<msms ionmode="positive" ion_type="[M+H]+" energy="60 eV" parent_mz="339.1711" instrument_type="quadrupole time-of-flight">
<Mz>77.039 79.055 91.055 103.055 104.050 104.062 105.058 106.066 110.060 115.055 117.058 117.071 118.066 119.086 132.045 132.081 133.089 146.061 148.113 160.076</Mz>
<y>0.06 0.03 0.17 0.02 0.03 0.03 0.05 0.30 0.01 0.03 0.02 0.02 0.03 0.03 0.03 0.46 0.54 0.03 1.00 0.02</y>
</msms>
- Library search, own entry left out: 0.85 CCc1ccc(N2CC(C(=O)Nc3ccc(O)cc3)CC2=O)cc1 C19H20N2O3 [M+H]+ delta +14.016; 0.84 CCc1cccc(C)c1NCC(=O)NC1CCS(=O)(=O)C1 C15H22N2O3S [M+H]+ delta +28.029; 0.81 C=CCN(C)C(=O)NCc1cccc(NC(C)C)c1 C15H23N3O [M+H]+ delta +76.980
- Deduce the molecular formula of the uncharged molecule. C20H22N2O3
- Interpreted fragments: 148.113 C10H14N+, 133.089 C9H11N+, 132.081 C9H10N+
- What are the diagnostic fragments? 91.055 = benzyl/tropylium; 77.039 = phenyl
- Structural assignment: CC(C)c1cccc(N2CC(C(=O)Nc3ccccc3O)CC2=O)c1
